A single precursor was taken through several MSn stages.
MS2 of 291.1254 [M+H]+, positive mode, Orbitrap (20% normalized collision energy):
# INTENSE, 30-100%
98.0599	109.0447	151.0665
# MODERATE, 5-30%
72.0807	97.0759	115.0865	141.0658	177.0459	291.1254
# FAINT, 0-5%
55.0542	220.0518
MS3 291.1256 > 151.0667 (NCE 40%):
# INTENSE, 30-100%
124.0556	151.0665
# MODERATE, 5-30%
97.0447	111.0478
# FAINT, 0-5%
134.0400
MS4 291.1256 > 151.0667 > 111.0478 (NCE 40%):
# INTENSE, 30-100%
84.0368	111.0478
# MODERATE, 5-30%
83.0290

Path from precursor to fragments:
C14H16FN4O2+ -(C6H8N2O2)-> C8H8FN2+ -(C2H2N)-> C6H6FN+
formula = C14H15FN4O2
smiles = O=C(Nc1nc(Cc2ccc(F)cc2)no1)N1CCCC1
name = N-{3-[(4-fluorophenyl)methyl]-1,2,4-oxadiazol-5-yl}pyrrolidine-1-carboxamide
